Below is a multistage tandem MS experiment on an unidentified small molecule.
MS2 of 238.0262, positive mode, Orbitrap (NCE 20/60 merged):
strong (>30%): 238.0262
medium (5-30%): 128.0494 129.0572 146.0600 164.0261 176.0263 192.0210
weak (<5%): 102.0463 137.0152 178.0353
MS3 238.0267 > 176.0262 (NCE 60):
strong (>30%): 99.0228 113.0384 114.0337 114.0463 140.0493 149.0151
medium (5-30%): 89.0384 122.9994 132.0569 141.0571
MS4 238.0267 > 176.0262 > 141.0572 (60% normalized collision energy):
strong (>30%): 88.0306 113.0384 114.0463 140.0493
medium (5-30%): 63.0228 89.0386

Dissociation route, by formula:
C11H9ClNO3+ -(CH2O3)-> C10H7ClN+ -(Cl)-> C10H7N+
Which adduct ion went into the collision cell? [M+H]+
What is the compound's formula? C11H8ClNO3
Can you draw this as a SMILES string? Cn1cc(C(=O)O)c(=O)c2cc(Cl)ccc21
